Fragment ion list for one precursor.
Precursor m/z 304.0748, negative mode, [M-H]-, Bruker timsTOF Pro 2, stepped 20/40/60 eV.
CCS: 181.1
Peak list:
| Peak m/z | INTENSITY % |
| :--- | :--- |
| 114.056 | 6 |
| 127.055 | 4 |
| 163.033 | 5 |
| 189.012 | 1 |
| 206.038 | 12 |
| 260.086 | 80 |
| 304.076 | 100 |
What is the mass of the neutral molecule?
305.0819
Composition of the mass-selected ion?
C16H15ClNO3-
Write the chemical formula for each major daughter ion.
260.086 C15H15ClNO-; 206.038 C11H9ClNO-; 114.056 C5H8NO2-
Looking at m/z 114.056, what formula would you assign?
C5H8NO2-
Determine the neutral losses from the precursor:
CO2 (carbon dioxide) to 260.086
So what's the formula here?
C16H16ClNO3
Calculate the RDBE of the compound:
9
What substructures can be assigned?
carboxylic acid; amide; benzene ring; pyrrolidine; aryl chloride
What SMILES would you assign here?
O=C(O)C1CCN(C(=O)C2C3Cc4c(Cl)cccc4C32)C1
